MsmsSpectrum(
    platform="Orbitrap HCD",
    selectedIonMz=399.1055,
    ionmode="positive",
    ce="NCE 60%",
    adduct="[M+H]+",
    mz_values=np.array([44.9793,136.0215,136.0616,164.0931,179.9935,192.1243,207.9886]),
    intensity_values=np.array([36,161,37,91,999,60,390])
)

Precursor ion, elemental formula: C18H19N6OS2+. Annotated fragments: 207.9886 C9H6NOS2+, 179.9935 C8H6NS2+, 136.0215 C7H6NS+. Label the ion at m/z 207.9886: C9H6NOS2+. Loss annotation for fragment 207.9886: C9H13N5. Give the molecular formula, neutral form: C18H18N6OS2. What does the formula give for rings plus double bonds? 13. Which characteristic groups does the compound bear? amide, aniline nitrogen, nitrile, thioether, benzene ring, thiazole, pyrimidine. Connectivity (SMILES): CCN(CC)c1ncc(C#N)c(NC(=O)CSc2nc3ccccc3s2)n1.
